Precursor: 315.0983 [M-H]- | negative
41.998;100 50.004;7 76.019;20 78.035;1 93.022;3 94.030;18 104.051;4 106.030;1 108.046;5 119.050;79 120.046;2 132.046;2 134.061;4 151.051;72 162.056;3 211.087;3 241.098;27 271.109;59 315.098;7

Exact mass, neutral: 316.1059. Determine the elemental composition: C16H16N2O5. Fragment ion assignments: 271.109 C15H15N2O3-; 241.098 C14H13N2O2-; 151.051 C7H7N2O2-; 119.050 C8H7O-; 108.046 C6H6NO-; 94.030 C5H4NO-; 76.019 C5H2N-; 41.998 CNO-. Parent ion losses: CO2 (carbon dioxide) to 271.109. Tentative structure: COc1ccc(C(=O)NCc2ccc(OC)c(C(=O)O)c2)cn1. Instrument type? Orbitrap ID-X, MSn scans merged into one pseudo-MS2. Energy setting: NCE 15/20/40/60 merged.
